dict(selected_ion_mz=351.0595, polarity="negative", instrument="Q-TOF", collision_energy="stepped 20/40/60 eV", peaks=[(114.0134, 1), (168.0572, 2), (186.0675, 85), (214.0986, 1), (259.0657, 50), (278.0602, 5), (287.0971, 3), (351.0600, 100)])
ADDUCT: [M-H]-
NEUTRAL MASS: 352.0664
PRECURSOR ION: C14H15N4O3S2-
FRAGMENTS: 259.0657 C12H11N4OS-
FORMULA: C14H16N4O3S2
RDBE: 9
GROUPS: amide; aniline nitrogen; sulfonamide; benzene ring
NAME: 4-(1,1-dioxo-1lambda6,2-thiazolidin-2-yl)-2-methyl-N-(5-methyl-1,3,4-thiadiazol-2-yl)benzamide
SMILES: c1c(N2CCCS2(=O)=O)ccc(C(=O)Nc2nnc(C)s2)c1C
